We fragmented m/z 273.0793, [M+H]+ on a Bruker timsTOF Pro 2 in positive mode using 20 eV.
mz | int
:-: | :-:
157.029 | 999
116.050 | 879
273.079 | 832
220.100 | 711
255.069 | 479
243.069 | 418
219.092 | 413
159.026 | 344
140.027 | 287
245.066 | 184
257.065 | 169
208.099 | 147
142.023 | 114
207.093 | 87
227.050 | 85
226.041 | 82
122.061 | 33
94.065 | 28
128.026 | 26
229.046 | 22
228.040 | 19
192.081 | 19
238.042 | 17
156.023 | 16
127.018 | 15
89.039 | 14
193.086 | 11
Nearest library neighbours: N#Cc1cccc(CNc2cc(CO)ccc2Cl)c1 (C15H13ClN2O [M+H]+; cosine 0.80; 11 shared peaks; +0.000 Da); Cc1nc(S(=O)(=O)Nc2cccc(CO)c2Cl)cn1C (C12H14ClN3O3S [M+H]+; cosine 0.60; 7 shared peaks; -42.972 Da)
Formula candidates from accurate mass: C10H10F2N4O3 (-0.3 ppm), C15H13ClN2O (+1.4 ppm), C13H17FOS2 (+5.7 ppm), C8H15F2N2O4P (-6.3 ppm), C8H16O10 (-8.5 ppm); 33 CHNOPSFCl formulas within 10 ppm
Molecular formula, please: C15H13ClN2O
Determine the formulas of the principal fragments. 255.069 C15H12ClN2+; 243.069 C14H12ClN2+; 220.100 C15H12N2+; 219.092 C15H11N2+; 208.099 C14H12N2+; 157.029 C7H8ClNO+; 140.027 C7H7ClN+; 116.050 C8H6N+
Structure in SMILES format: N#Cc1ccccc1CNc1cc(CO)ccc1Cl
